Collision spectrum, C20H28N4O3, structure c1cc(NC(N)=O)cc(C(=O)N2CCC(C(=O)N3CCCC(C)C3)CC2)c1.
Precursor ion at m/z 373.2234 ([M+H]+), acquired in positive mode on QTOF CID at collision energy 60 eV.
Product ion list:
Major [30-100%]: 146.0244 [C8H4NO2+] 118.0294 [C7H4NO+] | Moderate [5-30%]: 90.0342 [C6H4N+] 92.0500 [C6H6N+] 135.0558 [C7H7N2O+] 163.0508 [C8H7N2O2+] 100.1126 [C6H14N+] 108.0447 [C6H6NO+] | Minor [0-5%]: 120.0449 [C7H6NO+] 65.0390 [C5H5+] 80.0495 [C5H6N+]
Ion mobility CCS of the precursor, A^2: 192.5
